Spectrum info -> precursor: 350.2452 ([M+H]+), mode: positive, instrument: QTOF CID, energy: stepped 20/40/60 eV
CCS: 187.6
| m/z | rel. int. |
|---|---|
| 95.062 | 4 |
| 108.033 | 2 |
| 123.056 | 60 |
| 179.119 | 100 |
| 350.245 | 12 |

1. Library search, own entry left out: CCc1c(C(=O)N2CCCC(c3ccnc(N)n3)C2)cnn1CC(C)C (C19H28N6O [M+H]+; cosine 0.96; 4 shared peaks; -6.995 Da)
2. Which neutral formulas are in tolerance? C16H32FN3O4 (+0.7 ppm), C19H31N3O3 (+4.0 ppm), C13H32N7O2P (+6.9 ppm), C16H33ClFN5 (-8.4 ppm); 16 CHNOPSFCl formulas within 10 ppm
3. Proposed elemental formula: C19H31N3O3
4. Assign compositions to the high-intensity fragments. 179.119 C10H15N2O+, 123.056 C6H7N2O+, 95.062 C5H7N2+
5. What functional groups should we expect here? ester; amide; methoxy; pyrrolidine; pyrazole
6. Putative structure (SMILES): c1(C(=O)N2CCC(C(=O)OC)C2C(C)C)cnn(CC(C)C)c1CC
